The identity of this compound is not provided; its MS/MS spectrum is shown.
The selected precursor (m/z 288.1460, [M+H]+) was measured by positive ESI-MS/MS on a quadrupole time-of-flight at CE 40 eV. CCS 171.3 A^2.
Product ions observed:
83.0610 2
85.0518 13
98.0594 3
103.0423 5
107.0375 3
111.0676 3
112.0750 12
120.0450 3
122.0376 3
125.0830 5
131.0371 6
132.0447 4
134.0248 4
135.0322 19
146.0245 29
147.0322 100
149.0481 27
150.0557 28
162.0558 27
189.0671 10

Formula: C14H17N5O2
Groups: methoxy, nitrile, benzene ring
Smiles: CCCCn1nnnc1COc1ccc(C#N)cc1OC
